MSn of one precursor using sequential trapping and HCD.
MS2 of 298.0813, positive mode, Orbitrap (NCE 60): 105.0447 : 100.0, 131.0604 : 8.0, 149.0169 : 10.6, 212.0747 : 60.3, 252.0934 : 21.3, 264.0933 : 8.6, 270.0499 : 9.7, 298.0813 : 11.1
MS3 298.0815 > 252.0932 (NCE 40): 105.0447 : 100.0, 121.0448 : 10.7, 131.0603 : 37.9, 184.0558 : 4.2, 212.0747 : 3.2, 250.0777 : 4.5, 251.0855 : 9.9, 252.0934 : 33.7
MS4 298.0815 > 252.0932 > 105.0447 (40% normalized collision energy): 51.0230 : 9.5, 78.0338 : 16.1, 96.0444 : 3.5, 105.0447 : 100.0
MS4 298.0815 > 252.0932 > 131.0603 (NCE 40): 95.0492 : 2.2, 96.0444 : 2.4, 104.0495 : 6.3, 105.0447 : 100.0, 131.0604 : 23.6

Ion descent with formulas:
C16H13FN3S+ -(CH2S)-> C15H11FN3+
adduct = [M+H]+
formula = C16H12FN3S
smiles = Fc1ccc(-c2nc3n(c2-c2ccncc2)CCS3)cc1
